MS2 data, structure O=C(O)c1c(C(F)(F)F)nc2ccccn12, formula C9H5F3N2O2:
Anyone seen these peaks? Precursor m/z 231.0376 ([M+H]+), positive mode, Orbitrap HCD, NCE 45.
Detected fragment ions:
mz,intensity,formula
191.0251,999,C9H4FN2O2+
163.0302,332,C8H4FN2O+
167.0415,288,C8H5F2N2+
135.0352,263,
231.0375,78,C9H6F3N2O2+
83.0290,38,
187.0477,34,C8H6F3N2+
